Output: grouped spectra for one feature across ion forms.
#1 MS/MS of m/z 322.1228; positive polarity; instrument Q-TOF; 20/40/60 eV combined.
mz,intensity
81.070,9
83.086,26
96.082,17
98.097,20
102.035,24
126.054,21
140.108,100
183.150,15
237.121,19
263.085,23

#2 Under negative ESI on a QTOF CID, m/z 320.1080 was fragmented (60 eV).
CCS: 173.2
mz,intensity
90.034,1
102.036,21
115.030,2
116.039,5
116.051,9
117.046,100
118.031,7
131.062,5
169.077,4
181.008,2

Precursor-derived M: 321.1155 from 322.1228 as [M+H]+; 321.1153 from 320.1080 as [M-H]-.
FORMULA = C15H19N3O3S
FRAGMENTS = from the [M+H]+ precursor, 263.085 C13H15N2O2S+, 140.108 C8H14NO+, 102.035 C7H4N+, 98.097 C6H12N+, 83.086 C6H11+
SMILES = CNC(=O)C1(NS(=O)(=O)c2ccc(C#N)cc2)CCCCC1
